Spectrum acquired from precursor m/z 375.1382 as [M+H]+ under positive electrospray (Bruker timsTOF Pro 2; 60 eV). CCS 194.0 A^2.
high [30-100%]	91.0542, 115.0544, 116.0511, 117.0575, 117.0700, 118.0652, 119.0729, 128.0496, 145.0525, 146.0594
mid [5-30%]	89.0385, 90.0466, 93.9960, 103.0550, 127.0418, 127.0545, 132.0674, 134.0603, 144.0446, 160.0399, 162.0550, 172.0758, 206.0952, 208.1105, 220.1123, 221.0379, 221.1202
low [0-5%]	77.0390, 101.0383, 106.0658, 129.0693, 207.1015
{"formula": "C19H22N2O4S", "groups": "amide; alcohol; sulfonamide; benzene ring", "smiles": "c1ccccc1CC(O)CC(=O)N1CCc2cc(S(=O)(=O)NC)ccc21"}
